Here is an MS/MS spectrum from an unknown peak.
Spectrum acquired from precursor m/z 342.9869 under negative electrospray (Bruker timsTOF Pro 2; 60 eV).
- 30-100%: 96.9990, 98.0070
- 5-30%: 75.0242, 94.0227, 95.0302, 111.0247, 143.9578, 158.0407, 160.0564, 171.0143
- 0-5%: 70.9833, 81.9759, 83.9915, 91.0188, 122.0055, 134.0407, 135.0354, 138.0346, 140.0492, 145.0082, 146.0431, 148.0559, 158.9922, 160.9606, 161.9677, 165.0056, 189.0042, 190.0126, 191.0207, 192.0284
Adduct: [M-H]-
Formula: C12H9FN2O5S2
Smiles: NC(=O)c1sccc1NS(=O)(=O)c1ccc(C(=O)O)c(F)c1
